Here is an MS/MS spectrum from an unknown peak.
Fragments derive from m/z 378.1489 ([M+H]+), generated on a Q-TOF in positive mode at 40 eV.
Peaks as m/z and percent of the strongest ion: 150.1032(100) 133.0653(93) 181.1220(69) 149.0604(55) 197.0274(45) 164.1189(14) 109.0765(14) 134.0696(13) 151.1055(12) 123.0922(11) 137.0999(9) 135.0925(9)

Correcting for [M+H]+, the parent compound comes out at 378.1489 - 1.0073 = 377.1416 Da.
Taking C18H23N3O4S from the 99 candidates at 10 ppm (+1.8 ppm error, RDBE 9).
Consistent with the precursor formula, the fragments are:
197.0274 C9H9O3S+, loss of C9H15N3O
164.1189 C9H14N3+, loss of C9H10O4S
150.1032 C8H12N3+, loss of C10H12O4S
135.0925 C8H11N2+, loss of C10H13NO4S
133.0653 C9H9O+, loss of C9H15N3O3S
123.0922 C7H11N2+, loss of C11H13NO4S
109.0765 C6H9N2+, loss of C12H15NO4S
Answer: C18H23N3O4S, C1C(c2cnn(CC)c2)OCCN1S(=O)(=O)c1ccc2c(c1)CC(C)O2
